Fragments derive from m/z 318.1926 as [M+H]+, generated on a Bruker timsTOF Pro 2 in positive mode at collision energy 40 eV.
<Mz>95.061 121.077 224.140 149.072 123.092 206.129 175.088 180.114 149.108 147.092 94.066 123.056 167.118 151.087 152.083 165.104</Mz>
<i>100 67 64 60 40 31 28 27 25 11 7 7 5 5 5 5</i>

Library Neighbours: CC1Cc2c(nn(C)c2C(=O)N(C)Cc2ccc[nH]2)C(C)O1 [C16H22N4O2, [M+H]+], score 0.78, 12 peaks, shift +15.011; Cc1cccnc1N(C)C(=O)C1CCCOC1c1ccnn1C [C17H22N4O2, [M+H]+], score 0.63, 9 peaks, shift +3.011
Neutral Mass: 317.1852
Formula: C16H23N5O2
Precursor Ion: C16H24N5O2+
Smiles: Cc1n[nH]cc1CN(C)C(=O)c1c2c(nn1C)C(C)OC(C)C2
